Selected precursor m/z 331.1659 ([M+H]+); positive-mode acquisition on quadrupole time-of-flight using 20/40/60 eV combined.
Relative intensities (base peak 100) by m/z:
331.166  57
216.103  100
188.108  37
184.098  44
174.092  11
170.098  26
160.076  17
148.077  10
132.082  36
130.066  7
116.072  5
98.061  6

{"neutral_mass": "330.1580", "formula": "C18H22N2O4", "smiles": "O=C(O)C1CCN(C(=O)CCCN2C(=O)CCc3ccccc32)C1"}
